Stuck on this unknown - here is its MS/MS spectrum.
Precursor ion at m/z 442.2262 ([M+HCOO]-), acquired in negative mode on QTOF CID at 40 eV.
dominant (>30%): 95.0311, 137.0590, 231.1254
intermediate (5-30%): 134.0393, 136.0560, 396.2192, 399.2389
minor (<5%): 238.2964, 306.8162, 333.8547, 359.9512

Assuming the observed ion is [M+HCOO]-, M is 442.2262 - 44.9982 = 397.2280 Da.
Accurate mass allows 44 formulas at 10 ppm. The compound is C22H28FN5O (+0.5 ppm, 11 rings plus double bonds).
Main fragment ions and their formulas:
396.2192 C22H27FN5O-, loss of formic acid from the adduct (CH2O2)
231.1254 C12H15N4O-, loss of C11H14FNO2
136.0560 C8H7FN-, loss of C15H22N4O3
134.0393 C8H5FN-, loss of C15H24N4O3
95.0311 C6H4F-, loss of C17H25N5O3
Fragment-to-structure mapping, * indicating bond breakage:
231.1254 *C(=O)NC1CCN(c2cc(C)nc(C)n2)CC1
95.0311 *c1cccc(F)c1
Verdict: Cc1cc(N2CCC(NC(=O)N3CCCC3c3cccc(F)c3)CC2)nc(C)n1 (formula C22H28FN5O).
